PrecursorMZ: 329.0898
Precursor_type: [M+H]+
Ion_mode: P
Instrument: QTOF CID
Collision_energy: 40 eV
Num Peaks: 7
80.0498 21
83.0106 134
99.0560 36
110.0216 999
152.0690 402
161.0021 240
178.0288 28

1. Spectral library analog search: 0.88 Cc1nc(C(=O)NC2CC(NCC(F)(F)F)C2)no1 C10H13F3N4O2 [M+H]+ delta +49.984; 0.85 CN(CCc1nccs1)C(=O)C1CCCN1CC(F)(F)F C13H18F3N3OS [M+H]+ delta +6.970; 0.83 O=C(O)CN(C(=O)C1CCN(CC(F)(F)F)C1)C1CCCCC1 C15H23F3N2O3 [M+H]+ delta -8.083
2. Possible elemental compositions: C9H18Cl2N6O3 (+2.4 ppm), C10H15F3N4O3S (+2.5 ppm), C14H13N6O2P (-3.8 ppm); 84 CHNOPSFCl formulas within 10 ppm
3. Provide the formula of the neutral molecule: C10H15F3N4O3S
4. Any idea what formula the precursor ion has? C10H16F3N4O3S+
5. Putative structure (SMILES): Cc1onc(N)c1S(=O)(=O)NC1CC(NCC(F)(F)F)C1
6. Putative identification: 3-amino-5-methyl-N-{3-[(2,2,2-trifluoroethyl)amino]cyclobutyl}-1,2-oxazole-4-sulfonamide
